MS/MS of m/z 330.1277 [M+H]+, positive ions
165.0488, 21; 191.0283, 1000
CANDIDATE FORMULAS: C17H19N3O2S (+1.9 ppm), C16H24ClNO2S (-3.7 ppm), C14H18ClF2N5 (-4.4 ppm), C12H20ClN7S (+4.5 ppm), C10H20FN3O8 (-9.2 ppm); 54 CHNOPSFCl formulas within 10 ppm
FORMULA: C17H19N3O2S
PRECURSOR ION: C17H20N3O2S+
FRAGMENTS: 191.0283 C9H7N2OS+
SMILES: Cn1c(=NC(=O)C2(C(=O)NC3CC3)CCC2)sc2ccccc21
INSTRUMENT: Bruker timsTOF Pro 2
COLLISION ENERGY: 40 eV
CCS: 177.6
